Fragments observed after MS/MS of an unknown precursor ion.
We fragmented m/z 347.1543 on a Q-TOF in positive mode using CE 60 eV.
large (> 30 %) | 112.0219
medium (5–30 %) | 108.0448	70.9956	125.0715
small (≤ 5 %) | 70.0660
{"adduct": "[M+H]+", "neutral_mass": "346.1463", "precursor_ion": "C17H23N4O2S+", "fragments": "125.0715 C6H9N2O+; 112.0219 C5H6NS+; 108.0448 C6H6NO+; 70.0660 C4H8N+", "diagnostic_ions": "70.0660 = pyrrolinium (proline/pyrrolidine immonium)", "formula": "C17H22N4O2S", "rdbe": "9", "groups": "amide, tertiary amine, pyridine, pyrrolidine, thiazole", "smiles": "CC(=O)NCc1cc(OC2CCN(Cc3cnc(C)s3)C2)ccn1"}
